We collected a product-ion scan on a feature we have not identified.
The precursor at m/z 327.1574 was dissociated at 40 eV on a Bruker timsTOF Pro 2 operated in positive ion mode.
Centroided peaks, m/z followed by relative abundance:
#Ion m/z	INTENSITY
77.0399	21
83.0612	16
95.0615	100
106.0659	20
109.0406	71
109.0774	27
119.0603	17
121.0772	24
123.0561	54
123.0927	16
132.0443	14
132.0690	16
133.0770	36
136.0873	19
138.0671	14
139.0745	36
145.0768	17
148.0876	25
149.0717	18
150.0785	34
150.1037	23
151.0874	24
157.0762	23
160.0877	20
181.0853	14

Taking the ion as [M+H]+, the neutral mass is 327.1574 - 1.0073 = 326.1501 Da.
47 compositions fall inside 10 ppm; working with C16H18N6O2 (+3.1 ppm; RDBE 11).
My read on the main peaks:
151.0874 C8H11N2O+, loss of C8H8N4O
150.1037 C8H12N3+, loss of C8H7N3O2
148.0876 C8H10N3+, loss of C8H9N3O2
133.0770 C8H9N2+, loss of C8H10N4O2
123.0561 C6H7N2O+, loss of C10H12N4O
121.0772 C7H9N2+, loss of C9H10N4O2
109.0774 C6H9N2+, loss of C10H10N4O2
109.0406 C5H5N2O+, loss of C11H14N4O
95.0615 C5H7N2+, loss of C11H12N4O2
Fragment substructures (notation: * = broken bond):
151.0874 *C1CCOC1c1ccnn1C
123.0561 *COC(*)c1ccnn1C
109.0406 *OC(*)c1ccnn1C
95.0615 *C(*)c1ccnn1C
Annotation: Cn1nccc1C1OCCC1NC(=O)Cn1nnc2ccccc21, C16H18N6O2
